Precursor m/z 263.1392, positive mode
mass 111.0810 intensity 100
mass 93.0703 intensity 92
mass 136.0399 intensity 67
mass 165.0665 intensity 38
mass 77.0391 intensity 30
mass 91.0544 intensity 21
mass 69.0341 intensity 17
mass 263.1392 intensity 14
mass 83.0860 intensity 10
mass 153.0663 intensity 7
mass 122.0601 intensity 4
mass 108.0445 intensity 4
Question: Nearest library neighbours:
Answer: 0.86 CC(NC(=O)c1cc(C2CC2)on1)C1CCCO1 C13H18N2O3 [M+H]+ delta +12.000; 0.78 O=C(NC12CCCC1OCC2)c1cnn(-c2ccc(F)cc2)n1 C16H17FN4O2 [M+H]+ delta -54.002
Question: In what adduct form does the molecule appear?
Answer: [M+H-CH3OH]+
Question: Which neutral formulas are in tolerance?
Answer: C15H22N2O4 (+0.6 ppm), C12H23FN2O5 (-3.3 ppm), C13H21F3N2O2 (+8.9 ppm); 21 CHNOPSFCl formulas within 10 ppm
Question: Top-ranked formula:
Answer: C15H22N2O4
Question: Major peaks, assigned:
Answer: 165.0665 C8H9N2O2+; 136.0399 C7H6NO2+; 111.0810 C7H11O+; 93.0703 C7H9+; 77.0391 C6H5+
Question: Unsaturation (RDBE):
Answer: 6
Question: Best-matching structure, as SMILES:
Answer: COC(=O)C(CNC(=O)c1cc(C2CC2)on1)CC(C)C
Question: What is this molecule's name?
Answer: methyl 2-{[(5-cyclopropyl-1,2-oxazol-3-yl)formamido]methyl}-4-methylpentanoate
Question: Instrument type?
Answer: Bruker timsTOF Pro 2
Question: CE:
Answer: stepped 20/40/60 eV
Question: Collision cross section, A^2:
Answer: 164.6
